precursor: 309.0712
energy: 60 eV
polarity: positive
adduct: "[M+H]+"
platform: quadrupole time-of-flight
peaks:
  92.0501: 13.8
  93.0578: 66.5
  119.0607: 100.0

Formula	C14H13FN2O3S
Precursor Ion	C14H14FN2O3S+
Groups	methoxy, sulfonamide, benzene ring, pyridine, aryl fluoride
Smiles	COc1cc(S(=O)(=O)N2CCc3cnccc32)ccc1F
